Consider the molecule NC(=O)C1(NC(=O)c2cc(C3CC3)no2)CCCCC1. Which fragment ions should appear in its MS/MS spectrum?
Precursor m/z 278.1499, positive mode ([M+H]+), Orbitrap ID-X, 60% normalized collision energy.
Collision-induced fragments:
41.0386 163
53.0385 84
79.0541 214
80.0494 72
81.0698 999
108.0443 140
136.0393 312
153.0659 109
